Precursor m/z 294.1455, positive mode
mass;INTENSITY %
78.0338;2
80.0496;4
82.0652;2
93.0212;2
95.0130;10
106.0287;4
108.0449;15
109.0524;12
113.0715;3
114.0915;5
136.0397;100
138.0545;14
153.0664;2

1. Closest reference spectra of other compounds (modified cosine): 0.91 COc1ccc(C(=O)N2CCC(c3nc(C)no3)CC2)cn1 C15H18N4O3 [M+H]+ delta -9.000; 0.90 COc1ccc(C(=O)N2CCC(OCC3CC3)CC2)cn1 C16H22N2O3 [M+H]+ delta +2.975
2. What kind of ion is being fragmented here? [M+H]+
3. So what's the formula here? C14H19N3O4
4. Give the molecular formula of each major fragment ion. 138.0545 C7H8NO2+, 136.0397 C7H6NO2+, 109.0524 C6H7NO+, 108.0449 C6H6NO+, 95.0130 C5H3O2+
5. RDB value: 7
6. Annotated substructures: amide; methoxy; pyridine; pyrrolidine
7. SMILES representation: NC(=O)C1(COC)CCCN1C(=O)c1ccc(OC)nc1
8. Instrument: Bruker timsTOF Pro 2
9. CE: 40 eV
10. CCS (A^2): 167.1
